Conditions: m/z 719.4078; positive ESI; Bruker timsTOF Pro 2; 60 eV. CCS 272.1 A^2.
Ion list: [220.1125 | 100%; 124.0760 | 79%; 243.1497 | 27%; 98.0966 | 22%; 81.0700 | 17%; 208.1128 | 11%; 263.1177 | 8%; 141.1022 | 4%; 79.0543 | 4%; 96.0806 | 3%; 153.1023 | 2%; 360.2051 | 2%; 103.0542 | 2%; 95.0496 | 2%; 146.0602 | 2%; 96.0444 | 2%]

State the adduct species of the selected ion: [2M+H]+
State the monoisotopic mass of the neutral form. 359.1998
Neutral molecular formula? C23H25N3O
List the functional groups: urea; benzene ring; indole; pyrrolidine
Structure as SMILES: O=C(NCC(c1ccccc1)c1c[nH]c2ccccc12)N1CCC2(CC2)C1
